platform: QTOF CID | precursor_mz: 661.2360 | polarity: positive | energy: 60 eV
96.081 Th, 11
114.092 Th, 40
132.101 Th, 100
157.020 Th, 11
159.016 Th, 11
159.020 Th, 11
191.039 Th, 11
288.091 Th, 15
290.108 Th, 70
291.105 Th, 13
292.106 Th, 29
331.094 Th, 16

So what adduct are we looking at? [2M+H]+. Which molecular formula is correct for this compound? C15H20ClFN2O3. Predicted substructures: alcohol, urea, benzene ring, morpholine, aryl fluoride, aryl chloride. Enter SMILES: CC1CN(C(=O)NC(C)c2c(F)cccc2Cl)CC(CO)O1.
